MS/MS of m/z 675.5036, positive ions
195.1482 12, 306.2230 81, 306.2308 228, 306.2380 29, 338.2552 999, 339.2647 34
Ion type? [2M+H]+
Anyone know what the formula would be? C17H31N5O2
Give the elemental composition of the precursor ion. C34H63N10O4+
Fragment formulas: 338.2552 C17H32N5O2+, 306.2308 C16H28N5O+
Structure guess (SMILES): O(C)C(CC)(CC)CNC(=O)N1CCn2c(C(C)C)nnc2C1C
So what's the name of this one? N-(2-ethyl-2-methoxybutyl)-8-methyl-3-(propan-2-yl)-5H,6H,7H,8H-[1,2,4]triazolo[4,3-a]pyrazine-7-carboxamide
MS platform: Bruker timsTOF Pro 2
Energy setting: 40 eV
Collision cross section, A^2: 270.1
